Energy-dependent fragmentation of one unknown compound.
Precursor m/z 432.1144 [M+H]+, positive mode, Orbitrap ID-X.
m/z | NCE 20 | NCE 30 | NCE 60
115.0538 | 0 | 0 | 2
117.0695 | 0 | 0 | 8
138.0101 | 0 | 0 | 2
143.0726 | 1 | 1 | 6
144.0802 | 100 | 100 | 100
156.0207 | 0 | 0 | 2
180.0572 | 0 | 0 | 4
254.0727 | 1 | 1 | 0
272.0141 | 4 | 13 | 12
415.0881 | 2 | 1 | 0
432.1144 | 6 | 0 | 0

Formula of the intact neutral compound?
C21H22ClN3O3S
Compound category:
Benzene and substituted derivatives / Sulfanilides
Suggested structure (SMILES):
O=C(NCCc1c[nH]c2ccccc12)c1ccc(Cl)c(N2CCCCS2(=O)=O)c1
